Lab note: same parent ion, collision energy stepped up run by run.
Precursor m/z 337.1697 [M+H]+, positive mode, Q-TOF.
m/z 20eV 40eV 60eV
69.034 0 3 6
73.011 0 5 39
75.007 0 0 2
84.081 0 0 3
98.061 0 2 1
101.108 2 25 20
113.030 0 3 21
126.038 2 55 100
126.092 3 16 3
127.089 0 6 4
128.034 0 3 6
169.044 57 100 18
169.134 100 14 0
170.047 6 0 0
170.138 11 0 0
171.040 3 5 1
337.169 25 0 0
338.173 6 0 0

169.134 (C9H17N2O+) rules the low-energy spectrum, and 126.038 (C6H8NS+) rules the high-energy one.
Write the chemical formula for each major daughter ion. 169.134 C9H17N2O+; 169.044 C7H9N2OS+; 126.092 C7H12NO+; 126.038 C6H8NS+; 113.030 C5H7NS+; 101.108 C5H13N2+
Neutral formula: C16H24N4O2S
In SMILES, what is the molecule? Cc1cnc(CCNC(=O)N2CCCN(C(=O)C3CC3)CC2)s1
